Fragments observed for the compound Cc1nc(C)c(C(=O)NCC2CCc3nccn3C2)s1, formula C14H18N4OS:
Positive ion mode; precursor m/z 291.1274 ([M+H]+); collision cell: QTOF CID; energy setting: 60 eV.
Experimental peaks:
30-100%	112.0222 [C5H6NS+] / 121.0766 [C7H9N2+] / 140.0171 [C6H6NOS+]
5-30%	70.9955 / 81.0451 [C4H5N2+] / 82.0528 [C4H6N2+] / 106.0531 [C6H6N2+] / 107.0611 [C6H7N2+] / 119.0613 [C7H7N2+] / 133.0768 [C8H9N2+] / 135.0923 [C8H11N2+]
